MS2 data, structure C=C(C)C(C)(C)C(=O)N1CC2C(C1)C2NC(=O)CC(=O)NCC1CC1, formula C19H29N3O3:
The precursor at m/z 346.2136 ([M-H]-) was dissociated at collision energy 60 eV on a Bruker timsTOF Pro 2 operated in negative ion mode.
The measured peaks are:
# large (above 30% of base peak)
66.035, 68.053, 112.077
# medium (5-30%)
80.052, 92.050, 96.045, 108.033, 110.063, 123.055
CCS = 204.5
